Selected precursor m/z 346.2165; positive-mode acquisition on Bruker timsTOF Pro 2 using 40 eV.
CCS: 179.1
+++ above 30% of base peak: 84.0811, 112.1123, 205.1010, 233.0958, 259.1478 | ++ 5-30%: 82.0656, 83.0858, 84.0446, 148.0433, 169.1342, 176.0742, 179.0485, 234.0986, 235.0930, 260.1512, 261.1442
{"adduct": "[M+H]+", "formula": "C16H31N3O3S", "smiles": "CC1(C)CCCN(S(=O)(=O)N2CCC(N3CCOCC3)CC2)C1"}
